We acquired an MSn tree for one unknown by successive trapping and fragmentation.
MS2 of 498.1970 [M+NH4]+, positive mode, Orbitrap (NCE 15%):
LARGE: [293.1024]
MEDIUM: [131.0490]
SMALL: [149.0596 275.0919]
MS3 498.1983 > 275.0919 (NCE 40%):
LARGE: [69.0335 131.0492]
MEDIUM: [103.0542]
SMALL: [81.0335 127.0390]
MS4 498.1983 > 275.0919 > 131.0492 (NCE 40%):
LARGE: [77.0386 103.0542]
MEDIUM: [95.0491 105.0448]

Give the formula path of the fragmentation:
C23H32NO11+ -(C8H17NO6)-> C15H15O5+ -(C6H8O4)-> C9H7O+
formula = C23H28O11
smiles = COC(=O)C1=CC(O)C(O)C(OC2OC(CO)C(O)C(O)C2OC(=O)C=Cc2ccccc2)C1
